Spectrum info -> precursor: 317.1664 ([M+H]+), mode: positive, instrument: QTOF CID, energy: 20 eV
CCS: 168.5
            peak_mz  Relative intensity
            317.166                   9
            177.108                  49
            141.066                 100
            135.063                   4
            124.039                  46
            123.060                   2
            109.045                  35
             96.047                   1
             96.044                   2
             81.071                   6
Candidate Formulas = C18H21FN2O2 (+1.3 ppm), C11H26F2N4S2 (+7.7 ppm), C16H20F4N2 (+9.1 ppm); 34 CHNOPSFCl formulas within 10 ppm
Formula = C18H21FN2O2
Fragments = 177.108 C12H14F+, 141.066 C6H9N2O2+, 135.063 C9H8F+, 124.039 C6H6NO2+, 109.045 C7H6F+, 81.071 C6H9+
Diagnostic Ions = 109.045 = fluorobenzyl
Smiles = Cc1cc(CC(=O)NC(c2ccccc2F)C2CCCC2)no1
